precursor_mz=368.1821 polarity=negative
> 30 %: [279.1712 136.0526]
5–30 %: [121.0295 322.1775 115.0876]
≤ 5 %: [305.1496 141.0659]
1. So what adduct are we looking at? [M+HCOO]-
2. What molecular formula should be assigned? C16H25N3O4
3. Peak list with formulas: 279.1712 C15H23N2O3-, 136.0526 C6H6N3O-, 121.0295 C7H5O2-
4. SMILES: COc1ccc(CCNC(=O)C(NC(N)=O)C(C)C)cc1OC
5. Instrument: Bruker timsTOF Pro 2
6. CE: stepped 20/40/60 eV
7. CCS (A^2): 185.0
